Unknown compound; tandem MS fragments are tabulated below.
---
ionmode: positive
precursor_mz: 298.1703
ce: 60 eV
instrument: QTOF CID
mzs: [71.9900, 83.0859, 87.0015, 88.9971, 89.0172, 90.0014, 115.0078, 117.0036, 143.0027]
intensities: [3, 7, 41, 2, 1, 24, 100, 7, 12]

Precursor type [M+H]+; M(neutral) = 298.1703 - 1.0073 = 297.1630 Da.
Within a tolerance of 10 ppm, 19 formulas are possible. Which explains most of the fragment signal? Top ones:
C13H23N5OS +2.3 ppm, 95%
C11H28N3O2PS -3.2 ppm, 95%
C11H25FN3O3P +4.3 ppm, 94%
C10H21F2N5O3 +6.0 ppm, 74%
Result: C13H23N5OS (+2.3 ppm, RDBE 5). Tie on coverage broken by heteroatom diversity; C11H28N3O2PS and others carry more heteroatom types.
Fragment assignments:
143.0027 C3H3N4OS+, loss of C10H21N
115.0078 C2H3N4S+, loss of C11H21NO
90.0014 C2H4NOS+, loss of C11H20N4
83.0859 C6H11+, loss of C7H13N5OS
Which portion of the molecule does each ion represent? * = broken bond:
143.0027 *C(=O)CSc1nnnn1*
115.0078 *CSc1nnnn1*
90.0014 *NC(=O)CS*
83.0859 *C1CCCCC1
The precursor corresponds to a C13H23N5OS species with structure CC(C)(C)NC(=O)CSc1nnnn1C1CCCCC1.
